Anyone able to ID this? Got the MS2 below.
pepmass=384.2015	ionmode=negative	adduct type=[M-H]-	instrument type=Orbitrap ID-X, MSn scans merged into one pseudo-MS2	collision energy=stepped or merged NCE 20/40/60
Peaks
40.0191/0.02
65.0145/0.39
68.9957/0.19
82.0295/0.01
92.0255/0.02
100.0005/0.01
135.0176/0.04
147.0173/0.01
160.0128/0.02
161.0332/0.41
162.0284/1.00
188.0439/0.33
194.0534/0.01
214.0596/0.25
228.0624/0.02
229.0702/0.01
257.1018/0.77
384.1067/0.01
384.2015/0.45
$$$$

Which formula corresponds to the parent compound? C18H26F3N5O. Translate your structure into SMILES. O=C(CN1CCC(Nc2cc(C(F)(F)F)ncn2)CC1)N1CCCCCC1.
